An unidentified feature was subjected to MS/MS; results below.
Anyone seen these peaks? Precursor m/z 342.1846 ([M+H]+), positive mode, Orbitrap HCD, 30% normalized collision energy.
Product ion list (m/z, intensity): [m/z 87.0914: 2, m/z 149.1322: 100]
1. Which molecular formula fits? C16H27N3O3S
2. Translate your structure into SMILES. CC12CC3CC(C1)CC(C(=O)N1CCN(S(N)(=O)=O)CC1)(C3)C2
3. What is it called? 4-(3-methyladamantane-1-carbonyl)piperazine-1-sulfonamide
